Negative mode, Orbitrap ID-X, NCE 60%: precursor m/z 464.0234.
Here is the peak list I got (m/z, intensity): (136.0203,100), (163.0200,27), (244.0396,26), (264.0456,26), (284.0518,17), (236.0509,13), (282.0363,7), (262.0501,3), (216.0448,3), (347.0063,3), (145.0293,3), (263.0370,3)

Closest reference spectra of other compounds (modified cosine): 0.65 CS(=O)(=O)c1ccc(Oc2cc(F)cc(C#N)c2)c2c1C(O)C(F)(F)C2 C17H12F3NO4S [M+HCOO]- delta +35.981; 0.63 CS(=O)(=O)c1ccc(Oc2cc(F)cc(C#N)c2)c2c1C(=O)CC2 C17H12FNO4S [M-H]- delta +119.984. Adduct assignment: [M+HCOO]-. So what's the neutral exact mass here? 419.0251. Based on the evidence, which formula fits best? C17H10F5NO4S. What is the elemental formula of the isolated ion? C18H11F5NO6S-. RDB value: 11. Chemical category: Ethers. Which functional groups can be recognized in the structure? sulfone; alcohol; nitrile; benzene ring; aryl fluoride. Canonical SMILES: N#Cc1cc(F)cc(Oc2ccc(S(=O)(=O)C(F)F)c3c2CC(F)(F)C3O)c1. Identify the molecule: (Rac)-PT2399.
